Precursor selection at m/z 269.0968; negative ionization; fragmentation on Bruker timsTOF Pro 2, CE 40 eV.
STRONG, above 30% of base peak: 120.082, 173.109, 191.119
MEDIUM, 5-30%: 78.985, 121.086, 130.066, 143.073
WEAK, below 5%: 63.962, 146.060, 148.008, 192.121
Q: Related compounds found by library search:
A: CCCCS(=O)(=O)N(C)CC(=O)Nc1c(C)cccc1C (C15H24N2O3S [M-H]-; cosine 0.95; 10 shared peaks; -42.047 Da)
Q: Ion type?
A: [M-H]-
Q: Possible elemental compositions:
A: C12H18N2O3S (+1.0 ppm), C11H23ClO3S (-5.8 ppm), C8H17F2N4O2P (-6.1 ppm), C11H21Cl2FN2 (-9.3 ppm); 29 CHNOPSFCl formulas within 10 ppm
Q: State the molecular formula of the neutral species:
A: C12H18N2O3S
Q: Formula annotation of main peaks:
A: 191.119 C11H15N2O-, 173.109 C11H13N2-, 130.066 C9H8N-, 120.082 C8H10N-, 78.985 CH3O2S-, 63.962 O2S-
Q: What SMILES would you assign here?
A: Cc1cccc(C)c1NC(=O)CN(C)S(C)(=O)=O
